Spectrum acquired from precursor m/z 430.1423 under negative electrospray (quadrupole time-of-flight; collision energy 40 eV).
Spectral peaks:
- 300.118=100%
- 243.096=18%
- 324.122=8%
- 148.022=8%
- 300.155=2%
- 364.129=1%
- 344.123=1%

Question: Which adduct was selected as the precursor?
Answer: [M+HCOO]-
Question: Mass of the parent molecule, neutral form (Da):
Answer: 385.1436
Question: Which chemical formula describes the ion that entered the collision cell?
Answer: C19H23F3N3O3S-
Question: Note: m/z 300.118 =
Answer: C16H18N3OS-
Question: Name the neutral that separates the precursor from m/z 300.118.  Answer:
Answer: C3H5F3O2
Question: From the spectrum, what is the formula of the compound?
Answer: C18H22F3N3OS
Question: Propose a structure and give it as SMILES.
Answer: Cc1ccc2sc(CN3CCCC(CNC(=O)CC(F)(F)F)C3)nc2c1
